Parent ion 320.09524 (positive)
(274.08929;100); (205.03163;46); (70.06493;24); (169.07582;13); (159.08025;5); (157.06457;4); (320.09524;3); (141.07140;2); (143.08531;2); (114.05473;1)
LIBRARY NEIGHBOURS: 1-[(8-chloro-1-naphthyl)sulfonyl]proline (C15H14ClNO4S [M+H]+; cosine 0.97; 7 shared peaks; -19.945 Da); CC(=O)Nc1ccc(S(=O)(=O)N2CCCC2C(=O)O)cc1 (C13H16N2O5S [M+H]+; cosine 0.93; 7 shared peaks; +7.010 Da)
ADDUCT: [M+H]+
FORMULA: C16H17NO4S
PRECURSOR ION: C16H18NO4S+
FRAGMENTS: 274.08929 C15H16NO2S+; 205.03163 C11H9O2S+; 70.06493 C4H8N+
NEUTRAL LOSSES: CH2O2 (formic acid (or H2O + CO)) to 274.08929
SMILES: O=S(=O)(c1ccc(C)c2ccccc12)N1CCCC1C(=O)O
INSTRUMENT: Orbitrap ID-X
COLLISION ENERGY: 20% (normalized)
